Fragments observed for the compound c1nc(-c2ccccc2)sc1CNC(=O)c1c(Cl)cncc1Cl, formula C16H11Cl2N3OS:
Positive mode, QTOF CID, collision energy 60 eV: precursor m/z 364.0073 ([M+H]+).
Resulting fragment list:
121.011 [100], 104.050 [63], 173.952 [62], 145.957 [50] "C5H2Cl2N+", 162.038 [47] "C9H8NS+", 174.038 [39] "C10H8NS+", 70.996 [25], 109.980 [22] "C5HClN+", 130.066 [21], 77.039 [16] "C6H5+", 118.946 [15], 147.973 [4]
Ion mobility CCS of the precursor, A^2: 181.9
